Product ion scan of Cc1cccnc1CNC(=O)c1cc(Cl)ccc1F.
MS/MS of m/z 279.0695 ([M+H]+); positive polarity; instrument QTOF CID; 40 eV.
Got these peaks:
m/z 77.040 : 85; 79.056 : 100; 106.066 : 696; 108.985 : 22; 128.991 : 251; 156.986 : 1000.
Ion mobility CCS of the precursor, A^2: 161.5
